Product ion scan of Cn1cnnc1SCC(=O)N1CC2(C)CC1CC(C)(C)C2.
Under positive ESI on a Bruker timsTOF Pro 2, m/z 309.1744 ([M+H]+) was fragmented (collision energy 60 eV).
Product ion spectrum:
67.054 = 0.16 [C5H7+]
77.039 = 0.11 [C6H5+]
79.054 = 0.22 [C6H7+]
81.070 = 0.76 [C6H9+]
84.056 = 0.82 [C3H6N3+]
91.055 = 0.17 [C7H7+]
93.070 = 0.20 [C7H9+]
95.086 = 1.00 [C7H11+]
96.083 = 0.41 [C6H10N+]
102.001 = 0.17 [C3H4NOS+]
107.086 = 0.25 [C8H11+]
109.101 = 0.12 [C8H13+]
128.028 = 1.00 [C4H6N3S+]
137.133 = 0.28 [C10H17+]
156.023 = 0.44 [C5H6N3OS+]
166.160 = 0.19 [C11H20N+]
CCS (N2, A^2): 173.2
